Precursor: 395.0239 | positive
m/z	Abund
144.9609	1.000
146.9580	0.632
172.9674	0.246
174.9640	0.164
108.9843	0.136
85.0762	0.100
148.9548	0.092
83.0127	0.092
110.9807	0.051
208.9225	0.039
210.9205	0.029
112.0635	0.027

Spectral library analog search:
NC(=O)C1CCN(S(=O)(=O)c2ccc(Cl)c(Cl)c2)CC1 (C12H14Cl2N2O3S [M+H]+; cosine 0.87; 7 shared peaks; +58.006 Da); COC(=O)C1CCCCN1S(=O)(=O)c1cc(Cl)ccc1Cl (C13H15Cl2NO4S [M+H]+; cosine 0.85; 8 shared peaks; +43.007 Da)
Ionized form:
[M+H]+
Neutral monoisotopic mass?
394.0157
Which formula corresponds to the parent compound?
C14H16Cl2N2O5S
Proposed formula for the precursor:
C14H17Cl2N2O5S+
Formula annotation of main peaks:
144.9609 C6H3Cl2+; 108.9843 C6H2Cl+; 85.0762 C4H9N2+
Please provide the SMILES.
c1cc(Cl)c(S(=O)(=O)N2CCN(C(=O)C(C)C(=O)O)CC2)cc1Cl
Which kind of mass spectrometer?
Bruker timsTOF Pro 2
CE:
60 eV
Collision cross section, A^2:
182.5
